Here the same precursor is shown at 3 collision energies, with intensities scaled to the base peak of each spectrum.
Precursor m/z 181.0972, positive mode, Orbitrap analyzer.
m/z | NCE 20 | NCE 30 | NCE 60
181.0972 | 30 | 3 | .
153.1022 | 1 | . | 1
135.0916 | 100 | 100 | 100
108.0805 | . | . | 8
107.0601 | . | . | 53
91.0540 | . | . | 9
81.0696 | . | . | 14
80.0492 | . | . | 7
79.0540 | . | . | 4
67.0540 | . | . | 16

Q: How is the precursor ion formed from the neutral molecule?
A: [M+H]+
Q: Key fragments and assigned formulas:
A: 135.0916 C8H11N2+, 107.0601 C6H7N2+
Q: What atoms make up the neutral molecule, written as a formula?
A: C9H12N2O2
Q: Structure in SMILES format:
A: O=C(O)Cc1n[nH]c2c1CCCC2
Q: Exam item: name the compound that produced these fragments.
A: 2-(4,5,6,7-tetrahydro-1H-indazol-3-yl)acetic acid
